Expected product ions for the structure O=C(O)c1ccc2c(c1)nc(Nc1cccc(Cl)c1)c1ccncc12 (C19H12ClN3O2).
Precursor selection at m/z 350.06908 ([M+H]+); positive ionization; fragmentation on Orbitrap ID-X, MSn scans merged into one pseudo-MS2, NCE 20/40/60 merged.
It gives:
125.03841:196 140.04938:134 152.04933:160 153.04454:40 167.06035:44 168.04434:42 170.05997:251 177.04469:70[C12H5N2+] 179.06031:931[C12H7N2+] 180.05556:64 195.05518:76[C12H7N2O+] 197.07071:377[C12H9N2O+] 223.05020:669[C13H7N2O2+] 240.06805:40 241.06066:999 242.08371:57 268.08678:67[C18H10N3+] 270.10240:63[C18H12N3+] 314.09224:179[C19H12N3O2+] 350.06752:385[C19H13ClN3O2+]
